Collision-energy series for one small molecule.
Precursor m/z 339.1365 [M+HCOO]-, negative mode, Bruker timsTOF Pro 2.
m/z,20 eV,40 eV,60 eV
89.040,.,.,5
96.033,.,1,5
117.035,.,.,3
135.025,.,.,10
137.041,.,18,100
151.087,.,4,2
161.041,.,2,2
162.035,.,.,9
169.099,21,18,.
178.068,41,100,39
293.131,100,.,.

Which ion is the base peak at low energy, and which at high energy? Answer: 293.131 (C15H18FN2O3-) and 137.041 (C8H6FO-), respectively.
1. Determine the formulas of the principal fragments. 293.131 C15H18FN2O3-; 178.068 C10H9FNO-; 137.041 C8H6FO-
2. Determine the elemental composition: C15H19FN2O3
3. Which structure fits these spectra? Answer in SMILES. c12oc(C(C)NC(=O)NC(CC)CO)cc1cccc2F
